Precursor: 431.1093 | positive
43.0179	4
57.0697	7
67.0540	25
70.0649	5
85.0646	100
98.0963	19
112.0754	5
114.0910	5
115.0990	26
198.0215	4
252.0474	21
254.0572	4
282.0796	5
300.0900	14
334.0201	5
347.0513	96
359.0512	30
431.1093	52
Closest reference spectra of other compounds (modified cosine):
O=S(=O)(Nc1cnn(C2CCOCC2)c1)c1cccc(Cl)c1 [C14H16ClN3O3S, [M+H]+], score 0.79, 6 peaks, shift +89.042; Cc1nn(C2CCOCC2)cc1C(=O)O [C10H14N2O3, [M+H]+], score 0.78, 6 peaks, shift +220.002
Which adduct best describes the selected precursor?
[M+H]+
Identify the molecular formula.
C21H22N2O4S2
Functional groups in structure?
amide, sulfonamide, benzene ring, thiophene
Q: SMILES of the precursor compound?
N(C)(CC1CCCO1)S(=O)(=O)c1ccc(C(=O)Nc2ccc3sccc3c2)cc1
MS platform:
Orbitrap ID-X
Collision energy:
20% (normalized)
